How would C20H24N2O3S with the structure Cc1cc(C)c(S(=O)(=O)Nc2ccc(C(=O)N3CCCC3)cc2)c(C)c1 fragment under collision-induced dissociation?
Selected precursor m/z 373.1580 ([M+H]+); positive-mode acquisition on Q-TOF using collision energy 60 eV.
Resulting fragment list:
- S (over 30%): 91.0420 [C6H5N+] 119.0371 [C7H5NO+] 120.0448 [C7H6NO+] 190.1111 [C11H14N2O+]
- M (5 to 30%): 70.0655 [C4H8N+] 92.0259 119.0861 [C9H11+]
- W (up to 5%): 72.0810 [C4H10N+] 93.0567 98.0602 [C5H8NO+] 134.0970 [C9H12N+] 148.0761 [C9H10NO+] 161.1078 [C10H13N2+] 163.0999 [C10H13NO+]
CCS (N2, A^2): 196.8
